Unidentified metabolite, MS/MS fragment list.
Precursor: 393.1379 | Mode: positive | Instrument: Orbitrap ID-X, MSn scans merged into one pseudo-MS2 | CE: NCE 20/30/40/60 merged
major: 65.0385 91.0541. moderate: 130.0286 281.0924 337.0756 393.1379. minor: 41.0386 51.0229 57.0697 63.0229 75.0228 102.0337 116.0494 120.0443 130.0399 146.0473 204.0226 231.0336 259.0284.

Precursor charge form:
[M+H]+
Neutral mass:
392.1307
Note: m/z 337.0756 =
C17H13N4O2S+
Based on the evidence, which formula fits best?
C21H20N4O2S
2D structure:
CCC(C)Sc1nnc(-c2nn(Cc3ccccc3)c(=O)c3ccccc23)o1
